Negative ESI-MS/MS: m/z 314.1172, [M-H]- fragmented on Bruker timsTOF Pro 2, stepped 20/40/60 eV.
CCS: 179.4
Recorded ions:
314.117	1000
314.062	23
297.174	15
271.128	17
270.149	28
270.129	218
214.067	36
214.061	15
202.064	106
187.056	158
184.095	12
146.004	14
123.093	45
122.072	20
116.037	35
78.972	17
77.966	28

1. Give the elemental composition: C13H21N3O4S
2. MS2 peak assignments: 270.129 C12H20N3O2S-; 214.067 C8H12N3O2S-; 187.056 C7H11N2O2S-; 123.093 C7H11N2-
3. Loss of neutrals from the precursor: CO2 (carbon dioxide) to 270.129
4. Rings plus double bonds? 5
5. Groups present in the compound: carboxylic acid, sulfonamide, piperidine, imidazole
6. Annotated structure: CC(C)Cn1cnc(S(=O)(=O)N2CCC(C(=O)O)CC2)c1
